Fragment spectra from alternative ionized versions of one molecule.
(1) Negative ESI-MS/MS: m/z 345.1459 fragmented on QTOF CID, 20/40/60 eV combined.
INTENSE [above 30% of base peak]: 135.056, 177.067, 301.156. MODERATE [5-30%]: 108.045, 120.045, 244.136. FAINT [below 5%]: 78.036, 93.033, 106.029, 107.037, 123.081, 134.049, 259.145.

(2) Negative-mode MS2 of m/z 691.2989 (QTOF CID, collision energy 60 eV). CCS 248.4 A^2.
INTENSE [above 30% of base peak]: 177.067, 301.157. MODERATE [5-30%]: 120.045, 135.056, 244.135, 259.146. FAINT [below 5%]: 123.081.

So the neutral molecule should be 346.1532 from 345.1459 as [M-H]-; 346.1531 from 691.2989 as [2M-H]-.
Molecular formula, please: C18H22N2O5. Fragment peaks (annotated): from the [M-H]- precursor, 301.156 C17H21N2O3-; 177.067 C9H9N2O2-; 135.056 C7H7N2O-; 120.045 C7H6NO-; 108.045 C6H6NO-. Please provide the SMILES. CN1C(=O)COc2ccc(NC(=O)C3(C(=O)O)C(C)(C)C3(C)C)cc21.
